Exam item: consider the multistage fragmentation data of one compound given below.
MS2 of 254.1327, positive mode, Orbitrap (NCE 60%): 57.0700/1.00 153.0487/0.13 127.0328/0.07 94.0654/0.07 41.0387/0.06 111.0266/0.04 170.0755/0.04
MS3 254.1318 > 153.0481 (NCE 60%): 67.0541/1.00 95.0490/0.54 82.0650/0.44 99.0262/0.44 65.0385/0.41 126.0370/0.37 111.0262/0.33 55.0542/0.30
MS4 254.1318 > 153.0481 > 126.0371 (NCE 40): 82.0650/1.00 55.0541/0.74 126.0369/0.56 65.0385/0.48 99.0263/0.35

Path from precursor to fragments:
C12H20N3OS+ -(C5H11NO)-> C7H9N2S+ -(CHN)-> C6H8NS+
1. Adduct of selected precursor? [M+H]+
2. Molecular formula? C12H19N3OS
3. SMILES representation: CC(C)(C)C(=O)Nc1nc2c(s1)CC(N)CC2
